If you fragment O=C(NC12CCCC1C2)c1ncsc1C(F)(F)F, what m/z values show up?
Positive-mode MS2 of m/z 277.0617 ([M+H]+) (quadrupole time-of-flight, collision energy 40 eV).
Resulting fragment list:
S (above 30% of base peak) | 151.978 [C4HF3NS+] 179.973 [C5HF3NOS+]
M (5-30%) | 79.054 [C6H7+] 81.070 [C6H9+]
W (below 5%) | 124.967 136.981
Collision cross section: 153.8
